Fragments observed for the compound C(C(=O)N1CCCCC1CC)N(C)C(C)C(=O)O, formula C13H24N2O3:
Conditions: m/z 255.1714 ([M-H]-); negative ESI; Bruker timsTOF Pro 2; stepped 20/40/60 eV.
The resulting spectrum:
<pre>
71.013 : 3 [C3H3O2-]
98.061 : 28 [C5H8NO-]
114.056 : 73 [C5H8NO2-]
142.050 : 23 [C6H8NO3-]
255.171 : 100 [C13H23N2O3-]
</pre>
